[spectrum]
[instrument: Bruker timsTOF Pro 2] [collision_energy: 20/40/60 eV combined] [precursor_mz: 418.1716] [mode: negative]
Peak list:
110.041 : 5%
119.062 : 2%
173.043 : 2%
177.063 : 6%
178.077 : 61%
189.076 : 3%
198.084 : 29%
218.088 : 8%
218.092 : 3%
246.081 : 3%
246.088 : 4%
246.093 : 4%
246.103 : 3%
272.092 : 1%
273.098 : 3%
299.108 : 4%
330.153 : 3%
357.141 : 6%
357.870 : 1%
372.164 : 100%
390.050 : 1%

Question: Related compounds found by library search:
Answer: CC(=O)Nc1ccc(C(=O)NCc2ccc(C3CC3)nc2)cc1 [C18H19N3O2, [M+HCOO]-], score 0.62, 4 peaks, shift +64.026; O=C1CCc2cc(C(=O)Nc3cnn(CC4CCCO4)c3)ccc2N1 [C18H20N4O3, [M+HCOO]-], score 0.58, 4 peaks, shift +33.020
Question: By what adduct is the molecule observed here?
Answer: [M+HCOO]-
Question: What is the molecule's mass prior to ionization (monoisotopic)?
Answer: 373.1726
Question: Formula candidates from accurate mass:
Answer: C12H24N9O3P (-1.5 ppm), C16H22F3N5O2 (+2.2 ppm), C18H28FNO4S (+2.9 ppm), C11H25F2N7O3S (+7.1 ppm); 66 CHNOPSFCl formulas within 10 ppm
Question: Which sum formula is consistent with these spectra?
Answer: C16H22F3N5O2
Question: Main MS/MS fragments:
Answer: 372.164 C16H21F3N5O2-; 273.098 C11H12F3N4O-
Question: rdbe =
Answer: 7
Question: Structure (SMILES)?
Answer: CC(=O)NC(C)(C)c1noc(C(C)c2c(C)nn(CC(F)(F)F)c2C)n1
